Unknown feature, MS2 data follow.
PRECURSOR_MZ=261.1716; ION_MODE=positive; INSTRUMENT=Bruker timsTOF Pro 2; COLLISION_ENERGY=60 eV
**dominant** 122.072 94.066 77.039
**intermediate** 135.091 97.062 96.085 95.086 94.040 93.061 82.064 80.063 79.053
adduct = [M+H]+
formula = C14H20N4O
smiles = O=C(C1CCc2[nH]nnc2C1)N1CC(C2CCC2)C1
